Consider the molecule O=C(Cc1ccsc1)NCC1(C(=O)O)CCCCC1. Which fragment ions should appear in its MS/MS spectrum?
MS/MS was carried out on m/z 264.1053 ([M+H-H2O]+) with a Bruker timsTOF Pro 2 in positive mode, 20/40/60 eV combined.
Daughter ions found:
93.0702 (0.05)(C7H9+) 95.0861 (0.47)(C7H11+) 97.0117 (0.65)(C5H5S+) 112.1125 (0.53)(C7H14N+) 125.0064 (0.12)(C6H5OS+) 126.0377 (0.09)(C6H8NS+) 140.1066 (0.03)(C8H14NO+) 142.0331 (0.08)(C6H8NOS+)
154.0321 (0.06)(C7H8NOS+) 236.1108 (1.00)(C13H18NOS+) 264.1057 (0.08)(C14H18NO2S+)
CCS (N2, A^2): 161.5
